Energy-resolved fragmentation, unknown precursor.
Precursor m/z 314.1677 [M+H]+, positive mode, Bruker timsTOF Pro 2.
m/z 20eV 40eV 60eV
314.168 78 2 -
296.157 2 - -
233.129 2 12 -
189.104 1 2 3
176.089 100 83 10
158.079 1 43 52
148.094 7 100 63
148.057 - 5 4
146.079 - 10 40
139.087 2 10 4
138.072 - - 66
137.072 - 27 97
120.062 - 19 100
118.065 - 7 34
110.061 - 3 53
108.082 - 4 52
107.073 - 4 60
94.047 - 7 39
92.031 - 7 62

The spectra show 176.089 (C8H12F2NO+) as the strongest signal at low energy, with 120.062 (C5H8F2N+) taking its place at high energy.
1. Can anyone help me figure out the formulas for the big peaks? 233.129 C13H17N2O2+; 176.089 C8H12F2NO+; 158.079 C8H10F2N+; 148.094 C7H12F2N+; 146.079 C7H10F2N+; 120.062 C5H8F2N+; 107.073 C7H9N+; 94.047 C3H6F2N+
2. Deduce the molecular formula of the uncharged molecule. C15H21F2N3O2
3. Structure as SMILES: COc1ccc(NC(=O)C2CCN(CC(F)F)CC2)c(C)n1
